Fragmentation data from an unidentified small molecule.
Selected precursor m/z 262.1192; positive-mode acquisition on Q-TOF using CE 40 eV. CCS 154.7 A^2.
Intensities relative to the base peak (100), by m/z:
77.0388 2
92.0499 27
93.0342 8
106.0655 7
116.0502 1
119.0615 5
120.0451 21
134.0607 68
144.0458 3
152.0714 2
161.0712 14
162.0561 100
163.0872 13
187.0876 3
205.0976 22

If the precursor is [M+H]+, then M = 262.1192 - 1.0073 = 261.1119 Da.
Entry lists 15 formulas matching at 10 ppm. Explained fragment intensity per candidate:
C8H18F3N3OS -1.3 ppm, 41%
C13H15N3O3 +2.2 ppm, 100%
C8H16ClN7O +5.5 ppm, 63%
C7H16N7O2P +6.2 ppm, 100%
C11H12FN7 -7.3 ppm, 24%
Rather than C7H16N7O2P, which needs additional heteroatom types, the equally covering C13H15N3O3 is selected (+2.2 ppm, RDBE 8).
Fragment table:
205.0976 C11H13N2O2+, loss of C2H3NO
162.0561 C9H8NO2+, loss of C4H8N2O
134.0607 C8H8NO+, loss of C5H8N2O2
120.0451 C7H6NO+, loss of C6H10N2O2
92.0499 C6H6N+, loss of C7H10N2O3
Likely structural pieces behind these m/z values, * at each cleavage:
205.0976 *c1cccc(C(=O)N2CCNC(=O)C2)c1
162.0561 *C(=O)c1cccc(NC(C)=O)c1
134.0607 *c1cccc(NC(C)=O)c1
92.0499 *Nc1cccc(*)c1
Confirmed: CC(=O)Nc1cccc(C(=O)N2CCNC(=O)C2)c1 (C13H15N3O3).
